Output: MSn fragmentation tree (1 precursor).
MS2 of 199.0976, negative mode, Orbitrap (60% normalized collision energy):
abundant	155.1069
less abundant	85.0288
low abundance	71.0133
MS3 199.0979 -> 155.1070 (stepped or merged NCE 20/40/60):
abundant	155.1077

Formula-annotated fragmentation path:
C10H15O4- -(CO2)-> C9H15O2-
Which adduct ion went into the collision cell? [M-H]-
What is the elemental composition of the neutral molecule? C10H16O4
What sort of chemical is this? Carboxylic acids and derivatives
Molecular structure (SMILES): CC1(C(=O)O)CCC(C(=O)O)C1(C)C
